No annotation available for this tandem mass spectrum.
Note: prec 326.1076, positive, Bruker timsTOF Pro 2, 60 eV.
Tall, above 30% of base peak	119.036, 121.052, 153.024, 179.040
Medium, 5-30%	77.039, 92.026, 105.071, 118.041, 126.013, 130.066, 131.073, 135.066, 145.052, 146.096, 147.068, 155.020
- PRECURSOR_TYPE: [M+H]+
- Key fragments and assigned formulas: 179.040 C7H7N4S+; 153.024 C5H5N4S+; 146.096 C10H12N+; 121.052 C5H5N4+; 119.036 C5H3N4+
- Which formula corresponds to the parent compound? C16H15N5OS
- Count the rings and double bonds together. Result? 12
- What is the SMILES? c1nc(SC(C)C(=O)N2CCc3ccccc32)c2nc[nH]c2n1
- Best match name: 1-(2,3-dihydro-1H-indol-1-yl)-2-(9H-purin-6-ylsulfanyl)propan-1-one
